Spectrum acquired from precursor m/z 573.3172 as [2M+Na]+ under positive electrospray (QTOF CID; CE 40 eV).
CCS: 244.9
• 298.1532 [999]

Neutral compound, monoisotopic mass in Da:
275.1634
What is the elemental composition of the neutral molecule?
C15H21N3O2
Fragment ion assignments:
298.1532 C15H21N3NaO2+
